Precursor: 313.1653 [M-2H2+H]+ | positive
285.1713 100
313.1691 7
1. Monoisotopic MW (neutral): 316.1899
2. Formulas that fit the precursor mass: C17H32OS2 (-0.4 ppm), C12H25ClN8 (+0.8 ppm), C17H24N4O2 (-1.9 ppm), C12H24F4N4O (+2.2 ppm), C17H29FO2S (+6.6 ppm); 19 CHNOPSFCl formulas within 10 ppm
3. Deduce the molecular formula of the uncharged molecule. C17H24N4O2
4. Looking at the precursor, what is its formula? C17H21N4O2+
5. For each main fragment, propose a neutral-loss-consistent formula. 285.1713 C16H21N4O+
6. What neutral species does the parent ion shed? CO (carbon monoxide) to 285.1713
7. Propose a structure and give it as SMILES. O=C(NCCCn1ccnc1)N(C)Cc1ccc(OC)c(C)c1
8. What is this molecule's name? 3-[3-(1H-imidazol-1-yl)propyl]-1-[(4-methoxy-3-methylphenyl)methyl]-1-methylurea
9. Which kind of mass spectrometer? Bruker timsTOF Pro 2
10. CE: 20 eV
11. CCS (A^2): 188.3
